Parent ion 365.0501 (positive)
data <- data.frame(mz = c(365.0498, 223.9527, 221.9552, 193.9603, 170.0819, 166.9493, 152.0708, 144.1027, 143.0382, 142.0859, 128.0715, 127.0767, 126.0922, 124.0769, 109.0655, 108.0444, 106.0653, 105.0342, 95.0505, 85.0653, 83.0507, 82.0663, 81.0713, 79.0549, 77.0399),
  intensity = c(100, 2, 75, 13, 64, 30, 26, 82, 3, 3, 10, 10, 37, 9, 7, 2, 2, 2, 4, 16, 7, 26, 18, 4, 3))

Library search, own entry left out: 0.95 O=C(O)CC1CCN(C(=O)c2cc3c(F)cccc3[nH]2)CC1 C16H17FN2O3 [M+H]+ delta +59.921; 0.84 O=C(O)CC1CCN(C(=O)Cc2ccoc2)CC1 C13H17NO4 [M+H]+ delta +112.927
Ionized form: [M+H]+
Deduce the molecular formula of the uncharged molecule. C16H17BrN2O3
Peak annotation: 221.9552 C9H5BrNO+; 170.0819 C8H12NO3+; 144.1027 C7H14NO2+
Structure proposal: O=C(O)CC1CCN(C(=O)c2cc3cc(Br)ccc3[nH]2)CC1
Identify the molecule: 2-[1-(5-bromo-1H-indole-2-carbonyl)piperidin-4-yl]acetic acid
Instrument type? Bruker timsTOF Pro 2
CE: 20/40/60 eV combined
CCS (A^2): 182.0
